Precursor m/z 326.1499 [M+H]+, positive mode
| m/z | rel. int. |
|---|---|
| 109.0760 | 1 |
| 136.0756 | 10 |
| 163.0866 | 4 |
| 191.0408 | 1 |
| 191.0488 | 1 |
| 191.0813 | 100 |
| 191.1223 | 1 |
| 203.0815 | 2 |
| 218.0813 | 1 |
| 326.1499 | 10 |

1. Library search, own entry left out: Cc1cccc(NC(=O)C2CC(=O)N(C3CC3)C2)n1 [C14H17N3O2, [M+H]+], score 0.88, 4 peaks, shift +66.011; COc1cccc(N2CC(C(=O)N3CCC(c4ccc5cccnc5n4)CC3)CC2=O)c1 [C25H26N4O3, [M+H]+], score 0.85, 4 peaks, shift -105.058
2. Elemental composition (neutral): C18H19N3O3
3. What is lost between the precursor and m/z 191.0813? C8H9NO
4. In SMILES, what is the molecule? COc1ccc(N2CC(C(=O)Nc3cc(C)ccn3)CC2=O)cc1
5. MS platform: Orbitrap ID-X
6. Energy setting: 20% (normalized)
